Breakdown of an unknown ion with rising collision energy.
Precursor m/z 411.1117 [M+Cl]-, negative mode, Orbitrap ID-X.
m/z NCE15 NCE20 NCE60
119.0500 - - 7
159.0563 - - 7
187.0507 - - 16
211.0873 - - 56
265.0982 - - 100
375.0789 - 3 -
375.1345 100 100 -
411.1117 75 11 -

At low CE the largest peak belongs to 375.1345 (C22H19N2O4-); by high CE, 265.0982 (C16H13N2O2-) is largest.
MS2 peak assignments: 375.1345 C22H19N2O4-, 265.0982 C16H13N2O2-, 211.0873 C13H11N2O-. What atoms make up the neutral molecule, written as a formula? C22H20N2O4. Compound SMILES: O=C(Nc1cccc(NC(=O)C2C3CC4OC(=O)C2C4C3)c1)c1ccccc1.
